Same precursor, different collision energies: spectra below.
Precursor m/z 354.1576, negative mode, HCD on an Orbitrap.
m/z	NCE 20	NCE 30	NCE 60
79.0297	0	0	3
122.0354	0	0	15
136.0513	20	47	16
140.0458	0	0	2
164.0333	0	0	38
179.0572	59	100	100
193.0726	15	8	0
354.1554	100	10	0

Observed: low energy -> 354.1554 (C18H20N5O3-) base peak; high energy -> 179.0572 (C7H7N4O2-) base peak.
Adduct	[M-H]-
Fragments	193.0726 C8H9N4O2-, 179.0572 C7H7N4O2-, 164.0333 C6H4N4O2-
Formula	C18H21N5O3
Class	Organoheterocyclic compounds > Imidazopyrimidines > Purines and purine derivatives
Smiles	C(C(=O)Nc1ccc(C(C)C)cc1)n1cnc2c1c(=O)n(C)c(=O)n2C
